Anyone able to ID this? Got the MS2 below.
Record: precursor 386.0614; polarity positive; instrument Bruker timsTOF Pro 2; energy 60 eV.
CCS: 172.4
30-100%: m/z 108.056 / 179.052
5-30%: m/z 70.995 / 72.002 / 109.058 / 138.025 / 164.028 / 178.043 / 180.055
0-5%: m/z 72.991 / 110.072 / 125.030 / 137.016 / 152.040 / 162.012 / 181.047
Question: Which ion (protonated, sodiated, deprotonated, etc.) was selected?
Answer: [M+H]+
Question: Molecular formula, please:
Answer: C16H14F3N3OS2
Question: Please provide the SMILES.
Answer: Cn1cc(-c2nc(CS(=O)Cc3ccc(C(F)(F)F)cc3)cs2)cn1
